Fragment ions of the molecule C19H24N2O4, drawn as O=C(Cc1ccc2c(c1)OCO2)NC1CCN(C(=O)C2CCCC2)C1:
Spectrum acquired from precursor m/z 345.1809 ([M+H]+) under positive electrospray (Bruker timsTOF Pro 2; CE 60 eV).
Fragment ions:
135.0445 100 C8H7O2+
105.0347 5 C7H5O+
87.0920 11 C4H11N2+
79.0546 3 C6H7+
77.0389 8 C6H5+
70.0651 8 C4H8N+
69.0703 4 C5H9+
CCS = 186.7
